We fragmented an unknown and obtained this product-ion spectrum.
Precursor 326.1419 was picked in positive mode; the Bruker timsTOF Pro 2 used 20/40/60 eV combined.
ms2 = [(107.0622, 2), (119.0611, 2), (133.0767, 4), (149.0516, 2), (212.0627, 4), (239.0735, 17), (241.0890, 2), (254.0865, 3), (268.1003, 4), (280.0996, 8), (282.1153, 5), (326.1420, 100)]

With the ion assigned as [M+H]+, the free molecule has mass 326.1419 - 1.0073 = 325.1346.
Taking C17H16FN5O from the 38 candidates at 10 ppm (+2.3 ppm error, RDBE 12).
So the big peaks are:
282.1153 C15H13FN5+, loss of C2H4O
280.0996 C15H11FN5+, loss of C2H6O
268.1003 C14H11FN5+, loss of C3H6O
239.0735 C13H8FN4+, loss of morpholine (C4H9NO)
Verdict: 6-fluoro-N-[6-(morpholin-4-yl)pyridin-3-yl]quinazolin-4-amine, formula C17H16FN5O, SMILES c12ccc(F)cc1c(Nc1ccc(N3CCOCC3)nc1)ncn2.
